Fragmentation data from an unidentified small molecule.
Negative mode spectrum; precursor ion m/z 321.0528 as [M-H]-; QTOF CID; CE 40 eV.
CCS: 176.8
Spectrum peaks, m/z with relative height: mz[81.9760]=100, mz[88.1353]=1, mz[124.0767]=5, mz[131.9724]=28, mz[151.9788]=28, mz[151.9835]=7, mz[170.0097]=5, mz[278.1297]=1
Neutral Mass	322.0599
Precursor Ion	C12H12F3N2O3S-
Fragments	151.9788 C4HF3NS-, 131.9724 C4F2NS-, 124.0767 C7H10NO-, 81.9760 C3NS-
Formula	C12H13F3N2O3S
Rdbe	6
Groups	carboxylic acid; amide; thiazole; trifluoromethyl
Smiles	CCC(NC(=O)C1CC1C(=O)O)c1nc(C(F)(F)F)cs1
